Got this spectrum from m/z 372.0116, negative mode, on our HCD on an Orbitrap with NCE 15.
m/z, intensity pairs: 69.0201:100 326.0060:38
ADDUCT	[M+HCOO]-
NEUTRAL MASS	327.0131
FORMULA	C11H11BrFN5O
FRAGMENTS	326.0060 C11H10BrFN5O-, 69.0201 CHN4-
NEUTRAL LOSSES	CH2O2 (formic acid from the adduct) to 326.0060
SMILES	Cc1c(Br)cc(F)cc1C(=O)NCCn1ncnn1
